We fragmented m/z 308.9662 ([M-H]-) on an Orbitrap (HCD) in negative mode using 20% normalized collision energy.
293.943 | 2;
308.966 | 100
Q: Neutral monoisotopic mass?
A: 309.9734
Q: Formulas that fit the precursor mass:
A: C13H8Cl2N2OS (+0.1 ppm), C11H4ClFN4O2S (+2.3 ppm), C10H6Cl2F2N2O3 (+3.6 ppm); 35 CHNOPSFCl formulas within 5 ppm
Q: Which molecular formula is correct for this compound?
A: C13H8Cl2N2OS
Q: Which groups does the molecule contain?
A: nitrile; thioether; benzene ring; pyridine; aryl chloride
Q: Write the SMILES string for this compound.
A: CSc1cc(-c2ccc(Cl)cc2Cl)[nH]c(=O)c1C#N
